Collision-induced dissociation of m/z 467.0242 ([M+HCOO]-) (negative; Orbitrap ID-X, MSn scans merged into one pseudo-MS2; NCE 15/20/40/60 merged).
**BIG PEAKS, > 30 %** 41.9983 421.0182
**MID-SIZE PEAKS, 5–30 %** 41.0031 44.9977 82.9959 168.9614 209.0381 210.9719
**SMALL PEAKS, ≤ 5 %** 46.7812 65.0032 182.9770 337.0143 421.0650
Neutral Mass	422.0259
Precursor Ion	C20H17Cl2N2O5S-
Fragments	421.0182 C19H15Cl2N2O3S-; 82.9959 C4H3S-; 41.9983 CNO-
Neutral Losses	CH2O2 (formic acid from the adduct) to 421.0182
Diagnostic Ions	41.9983 = cyanate
Formula	C19H16Cl2N2O3S
Smiles	c1(C(=O)NCCCNC(=O)c2ccc(-c3ccc(Cl)c(Cl)c3)o2)cccs1
